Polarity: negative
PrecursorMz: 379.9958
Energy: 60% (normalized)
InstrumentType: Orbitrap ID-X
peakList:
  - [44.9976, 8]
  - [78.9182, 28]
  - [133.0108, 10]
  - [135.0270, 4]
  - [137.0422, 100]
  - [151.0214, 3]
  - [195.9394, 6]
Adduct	[M+HCOO]-
Formula	C15H14BrNOS
Smiles	O=C(Nc1ccc(Br)cc1)c1cc2c(s1)CCCC2
Name	N-(4-bromophenyl)-4,5,6,7-tetrahydro-1-benzothiophene-2-carboxamide
